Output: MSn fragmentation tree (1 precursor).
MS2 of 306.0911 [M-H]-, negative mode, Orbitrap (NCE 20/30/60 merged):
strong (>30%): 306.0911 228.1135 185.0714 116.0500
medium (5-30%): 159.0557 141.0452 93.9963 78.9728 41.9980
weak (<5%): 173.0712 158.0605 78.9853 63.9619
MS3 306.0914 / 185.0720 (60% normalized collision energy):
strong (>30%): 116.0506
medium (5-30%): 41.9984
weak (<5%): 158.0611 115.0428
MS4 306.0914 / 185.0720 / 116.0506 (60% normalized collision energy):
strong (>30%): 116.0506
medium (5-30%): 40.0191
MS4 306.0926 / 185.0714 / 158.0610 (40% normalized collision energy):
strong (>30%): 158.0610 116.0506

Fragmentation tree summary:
C14H16N3O3S-, minus C3H7NO2S gives C11H9N2O-, minus C3H3NO gives C8H6N-
C14H16N3O3S-, minus C3H7NO2S gives C11H9N2O-, minus CHN gives C10H8NO-
Question: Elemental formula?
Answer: C14H17N3O3S
Question: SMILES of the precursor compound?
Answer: CS(=O)(=O)N1CCN(C(=O)c2cccc3cc[nH]c23)CC1
